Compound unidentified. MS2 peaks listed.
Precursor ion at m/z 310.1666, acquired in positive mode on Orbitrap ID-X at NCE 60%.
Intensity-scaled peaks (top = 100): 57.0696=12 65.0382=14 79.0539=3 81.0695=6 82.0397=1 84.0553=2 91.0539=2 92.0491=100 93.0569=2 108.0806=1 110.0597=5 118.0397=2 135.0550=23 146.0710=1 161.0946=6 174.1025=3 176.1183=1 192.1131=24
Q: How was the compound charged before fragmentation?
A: [M+H]+
Q: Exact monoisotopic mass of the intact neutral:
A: 309.1590
Q: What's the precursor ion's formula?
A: C17H20N5O+
Q: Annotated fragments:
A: 135.0550 C7H7N2O+, 92.0491 C6H6N+, 57.0696 C4H9+
Q: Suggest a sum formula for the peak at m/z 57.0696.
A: C4H9+
Q: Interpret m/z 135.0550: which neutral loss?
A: C10H13N3
Q: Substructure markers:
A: 57.0696 = butyl cation
Q: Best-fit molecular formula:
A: C17H19N5O
Q: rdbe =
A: 11
Q: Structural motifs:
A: amide; pyridine; pyrazole; pyrimidine
Q: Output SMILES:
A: CC(C)(C)c1cc(C(=O)NCc2cccnc2)nc2ccnn12
Q: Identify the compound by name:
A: 7-TERT-BUTYL-N-[(PYRIDIN-3-YL)METHYL]PYRAZOLO[1,5-A]PYRIMIDINE-5-CARBOXAMIDE
